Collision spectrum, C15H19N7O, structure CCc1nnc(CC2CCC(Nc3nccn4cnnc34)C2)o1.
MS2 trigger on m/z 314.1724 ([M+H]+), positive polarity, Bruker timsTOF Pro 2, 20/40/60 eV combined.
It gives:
67.055,3 "C5H7+"
71.061,2 "C3H7N2+"
82.041,12
109.051,12
113.071,14 "C5H9N2O+"
136.062,69 "C5H6N5+"
179.118,27 "C10H15N2O+"
244.120,3
258.147,6 "C12H16N7+"
314.173,100 "C15H20N7O+"
